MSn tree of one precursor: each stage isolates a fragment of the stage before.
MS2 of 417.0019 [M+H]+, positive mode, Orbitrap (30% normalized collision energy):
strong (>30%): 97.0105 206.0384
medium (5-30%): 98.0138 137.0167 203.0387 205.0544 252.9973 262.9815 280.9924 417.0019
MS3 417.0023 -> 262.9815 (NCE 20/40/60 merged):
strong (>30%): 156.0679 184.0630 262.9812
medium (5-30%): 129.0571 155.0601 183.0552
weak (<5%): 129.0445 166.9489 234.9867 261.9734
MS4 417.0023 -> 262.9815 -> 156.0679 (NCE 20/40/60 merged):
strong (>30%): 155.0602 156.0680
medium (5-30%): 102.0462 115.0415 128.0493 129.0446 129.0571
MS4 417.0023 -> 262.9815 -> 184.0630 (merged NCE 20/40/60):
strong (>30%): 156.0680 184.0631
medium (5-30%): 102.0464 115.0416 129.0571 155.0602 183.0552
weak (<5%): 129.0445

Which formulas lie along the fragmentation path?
C17H14BrN4O2S+ -(C6H6N2OS)-> C11H8BrN2O+ -(CBrO)-> C10H8N2+
C17H14BrN4O2S+ -(C6H6N2OS)-> C11H8BrN2O+ -(Br)-> C11H8N2O+
formula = C17H13BrN4O2S
smiles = O=C1NCCN(C(=O)c2nc3cccnc3s2)C1c1cccc(Br)c1
